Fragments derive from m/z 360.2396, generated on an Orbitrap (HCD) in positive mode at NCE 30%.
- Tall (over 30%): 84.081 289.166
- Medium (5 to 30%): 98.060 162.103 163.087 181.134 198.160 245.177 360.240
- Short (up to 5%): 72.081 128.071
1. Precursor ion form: [M+H]+
2. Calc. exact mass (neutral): 359.2321
3. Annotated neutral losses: C4H9N (pyrrolidine) to 289.166
4. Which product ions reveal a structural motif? 84.081 = tetrahydropyridinium (piperidine type)
5. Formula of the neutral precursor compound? C19H29N5O2
6. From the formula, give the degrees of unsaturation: 8
7. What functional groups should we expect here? amide; urea; piperidine; pyrrolidine; pyrazole
8. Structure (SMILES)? c1(CC(=O)NC2CCCN(C(=O)N3CCCC3)C2)n[nH]c2c1CCCC2
